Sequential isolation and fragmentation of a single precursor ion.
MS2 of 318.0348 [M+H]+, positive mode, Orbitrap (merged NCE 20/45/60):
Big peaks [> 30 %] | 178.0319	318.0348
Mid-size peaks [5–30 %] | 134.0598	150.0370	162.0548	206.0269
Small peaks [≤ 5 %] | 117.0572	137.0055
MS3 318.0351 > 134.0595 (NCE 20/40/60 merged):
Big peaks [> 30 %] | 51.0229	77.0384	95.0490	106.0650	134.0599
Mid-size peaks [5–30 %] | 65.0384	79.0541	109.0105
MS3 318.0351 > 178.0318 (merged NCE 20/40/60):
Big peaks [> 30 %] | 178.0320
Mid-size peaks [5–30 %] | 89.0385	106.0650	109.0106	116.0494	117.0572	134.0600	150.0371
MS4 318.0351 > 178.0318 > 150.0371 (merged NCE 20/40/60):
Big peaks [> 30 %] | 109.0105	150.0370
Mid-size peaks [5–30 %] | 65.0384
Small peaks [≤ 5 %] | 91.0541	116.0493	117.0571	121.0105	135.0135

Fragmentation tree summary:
C16H13ClNO2S+ -(C8H5ClOS)-> C8H8NO+
C16H13ClNO2S+ -(C7H5ClO)-> C9H8NOS+ -(CO)-> C8H8NS+
- Anyone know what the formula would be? C16H12ClNO2S
- Please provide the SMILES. c1(=O)c(Sc2ccc(Cl)cc2)c(O)c2ccccc2n1C
